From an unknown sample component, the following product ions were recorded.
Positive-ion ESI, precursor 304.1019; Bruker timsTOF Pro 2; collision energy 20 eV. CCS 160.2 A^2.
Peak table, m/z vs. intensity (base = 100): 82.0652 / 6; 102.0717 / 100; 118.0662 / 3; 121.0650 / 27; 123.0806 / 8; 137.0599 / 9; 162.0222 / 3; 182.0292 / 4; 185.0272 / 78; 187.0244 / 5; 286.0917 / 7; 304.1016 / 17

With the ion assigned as [M+H]+, the free molecule has mass 304.1019 - 1.0073 = 303.0946.
43 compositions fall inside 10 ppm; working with C13H18FNO4S (+1.9 ppm; RDBE 5).
With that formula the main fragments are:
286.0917 C13H17FNO3S+, loss of water (H2O)
185.0272 C8H9O3S+, loss of C5H10FNO
182.0292 C5H9FNO3S+, loss of C8H10O
123.0806 C8H11O+, loss of C5H8FNO3S
121.0650 C8H9O+, loss of C5H10FNO3S
102.0717 C5H9FN+, loss of C8H10O4S
82.0652 C5H8N+, loss of C8H11FO4S
Structure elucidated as COc1ccc(S(=O)(=O)N2CC(F)CC2CO)c(C)c1; its formula is C13H18FNO4S.
